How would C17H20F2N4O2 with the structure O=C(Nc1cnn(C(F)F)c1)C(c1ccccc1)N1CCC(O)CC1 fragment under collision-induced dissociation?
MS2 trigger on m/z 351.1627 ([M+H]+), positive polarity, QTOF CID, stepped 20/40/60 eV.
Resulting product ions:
351.163;100 <C17H21F2N4O2+>, 222.085;64 <C11H10F2N3+>, 190.124;49, 144.038;30 <C5H4F2N3+>, 91.055;13 <C7H7+>, 94.041;8 <C4H4N3+>, 250.080;7 <C12H10F2N3O+>, 102.092;6 <C5H12NO+>, 172.091;5, 333.153;4 <C17H19F2N4O+>, 84.081;3 <C5H10N+>, 155.061;2
